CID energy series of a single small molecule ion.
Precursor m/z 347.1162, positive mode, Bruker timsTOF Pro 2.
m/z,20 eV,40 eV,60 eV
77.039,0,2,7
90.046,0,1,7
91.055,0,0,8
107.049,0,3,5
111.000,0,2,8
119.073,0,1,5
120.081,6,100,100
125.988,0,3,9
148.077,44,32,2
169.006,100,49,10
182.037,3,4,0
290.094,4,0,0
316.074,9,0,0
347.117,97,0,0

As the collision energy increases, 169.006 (C8H6ClO2+) gives way to 120.081 (C8H10N+) as the dominant ion.
1. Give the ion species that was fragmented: [M+H]+
2. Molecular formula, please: C18H19ClN2O3
3. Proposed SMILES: c1cc(Cl)cc(OC)c1C(=O)N(C)Cc1ccc(C(=O)NC)cc1
4. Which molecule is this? 4-chloro-2-methoxy-N-methyl-N-{[4-(methylcarbamoyl)phenyl]methyl}benzamide
